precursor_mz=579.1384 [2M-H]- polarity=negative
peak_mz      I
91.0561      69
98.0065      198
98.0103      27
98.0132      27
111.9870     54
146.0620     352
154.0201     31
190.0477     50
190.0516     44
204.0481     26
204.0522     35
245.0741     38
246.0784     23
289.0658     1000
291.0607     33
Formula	C14H14N2O3S
Fragments	190.0516 C10H8NO3-; 146.0620 C9H8NO-; 111.9870 C4H2NOS-; 98.0065 C4H4NS-; 91.0561 C7H7-
Rdbe	9
Smiles	n1cc(C(=O)NC(Cc2ccccc2)C(=O)O)sc1C
Name	2-[(2-methyl-1,3-thiazol-5-yl)formamido]-3-phenylpropanoic acid
Instrument	Bruker timsTOF Pro 2
Collision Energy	40 eV
Ccs	234.0
